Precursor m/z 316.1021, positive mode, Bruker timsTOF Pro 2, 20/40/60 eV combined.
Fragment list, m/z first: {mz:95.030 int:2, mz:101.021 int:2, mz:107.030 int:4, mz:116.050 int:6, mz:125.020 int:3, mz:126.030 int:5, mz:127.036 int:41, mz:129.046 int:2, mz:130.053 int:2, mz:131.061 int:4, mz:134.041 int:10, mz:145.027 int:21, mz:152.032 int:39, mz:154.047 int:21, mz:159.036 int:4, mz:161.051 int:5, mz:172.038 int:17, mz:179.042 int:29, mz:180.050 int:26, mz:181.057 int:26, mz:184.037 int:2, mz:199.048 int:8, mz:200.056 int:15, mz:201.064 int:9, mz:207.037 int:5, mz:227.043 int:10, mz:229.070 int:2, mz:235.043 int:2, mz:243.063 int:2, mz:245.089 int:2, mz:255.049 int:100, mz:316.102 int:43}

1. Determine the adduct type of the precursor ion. [M+H]+
2. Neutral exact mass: 315.0943
3. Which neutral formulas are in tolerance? C12H12F3N5O2 (+1.6 ppm), C16H20Cl2FN (-2.7 ppm), C9H14ClN9O2 (-3.4 ppm); 46 CHNOPSFCl formulas within 10 ppm
4. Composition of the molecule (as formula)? C12H12F3N5O2
5. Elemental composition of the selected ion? C12H13F3N5O2+
6. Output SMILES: CCONC(=O)Nc1cn(-c2ccccc2C(F)(F)F)nn1
